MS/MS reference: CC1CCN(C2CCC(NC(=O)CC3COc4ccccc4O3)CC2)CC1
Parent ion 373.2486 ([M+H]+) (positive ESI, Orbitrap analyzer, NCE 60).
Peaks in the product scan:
55.0541:5[C4H7+] 56.0493:19[C3H6N+] 79.0540:12[C6H7+] 81.0696:78[C6H9+] 84.0441:9[C4H6NO+] 98.0962:38[C6H12N+] 100.1118:76[C6H14N+] 107.0489:5[C7H7O+] 135.0439:100[C8H7O2+] 164.1071:2[C10H14NO+] 177.0546:8[C10H9O3+] 180.1747:2[C12H22N+]
